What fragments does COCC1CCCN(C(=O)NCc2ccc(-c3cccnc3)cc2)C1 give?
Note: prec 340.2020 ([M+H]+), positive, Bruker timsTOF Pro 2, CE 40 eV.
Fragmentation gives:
pk 211.087 100
pk 168.081 18
pk 98.097 14
pk 130.123 12
pk 102.055 3
